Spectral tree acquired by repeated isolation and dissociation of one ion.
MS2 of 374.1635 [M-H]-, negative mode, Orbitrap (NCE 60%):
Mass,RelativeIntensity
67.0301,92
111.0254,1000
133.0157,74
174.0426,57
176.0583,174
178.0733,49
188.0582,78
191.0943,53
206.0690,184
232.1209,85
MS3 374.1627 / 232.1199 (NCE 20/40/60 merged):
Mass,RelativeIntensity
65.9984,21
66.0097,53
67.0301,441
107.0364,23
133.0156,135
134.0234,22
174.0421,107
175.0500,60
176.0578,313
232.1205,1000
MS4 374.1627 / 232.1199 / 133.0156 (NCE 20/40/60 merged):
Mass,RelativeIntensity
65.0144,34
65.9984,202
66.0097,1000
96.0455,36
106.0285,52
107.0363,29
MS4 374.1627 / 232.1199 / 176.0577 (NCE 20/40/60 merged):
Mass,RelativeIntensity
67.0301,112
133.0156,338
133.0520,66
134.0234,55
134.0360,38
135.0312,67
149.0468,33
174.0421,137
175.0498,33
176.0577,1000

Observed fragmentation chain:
C18H21FN5O3-, minus C7H7FO2 gives C11H14N5O-, minus C6H13N gives C5HN4O-
C18H21FN5O3-, minus C7H7FO2 gives C11H14N5O-, minus C4H8 gives C7H6N5O-
- Identify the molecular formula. C18H22FN5O3
- What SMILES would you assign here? O=c1[nH]c(NCC(O)COc2ccc(F)cc2)nc2c1cnn2C(C)(C)C
